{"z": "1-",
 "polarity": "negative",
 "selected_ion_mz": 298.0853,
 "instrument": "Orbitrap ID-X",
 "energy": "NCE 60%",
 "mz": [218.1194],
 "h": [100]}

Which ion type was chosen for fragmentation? [M+Cl]-
Neutral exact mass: 263.1158
Deduce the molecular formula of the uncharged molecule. C14H17NO4
Proposed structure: CC1(C)OCCC1NC(=O)c1ccc(C(=O)O)cc1
